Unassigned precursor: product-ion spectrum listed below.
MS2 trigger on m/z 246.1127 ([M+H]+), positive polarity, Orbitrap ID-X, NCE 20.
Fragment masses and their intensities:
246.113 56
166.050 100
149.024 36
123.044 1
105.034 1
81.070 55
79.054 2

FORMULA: C14H15NO3
NAME: 3-[(cyclohex-3-en-1-yl)carbamoyl]benzoic acid
SMILES: O=C(O)c1cccc(C(=O)NC2CC=CCC2)c1
